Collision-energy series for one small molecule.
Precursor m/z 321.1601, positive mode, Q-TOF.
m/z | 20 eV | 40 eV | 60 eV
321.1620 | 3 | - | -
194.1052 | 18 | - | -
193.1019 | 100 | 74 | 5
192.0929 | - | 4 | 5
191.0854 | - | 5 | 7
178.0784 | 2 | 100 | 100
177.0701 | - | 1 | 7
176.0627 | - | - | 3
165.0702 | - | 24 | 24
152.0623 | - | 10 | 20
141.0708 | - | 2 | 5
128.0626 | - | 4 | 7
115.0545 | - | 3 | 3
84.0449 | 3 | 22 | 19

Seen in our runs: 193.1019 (C15H13+) tops the low-energy scan, 178.0784 (C14H10+) tops the high-energy scan.
What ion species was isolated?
[M+H]+
Suggest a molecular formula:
C20H20N2O2
Output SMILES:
O=C1CCC(C(=O)N2CC=C(c3cccc4ccccc34)CC2)N1
State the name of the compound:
5-[4-(naphthalen-1-yl)-1,2,3,6-tetrahydropyridine-1-carbonyl]pyrrolidin-2-one
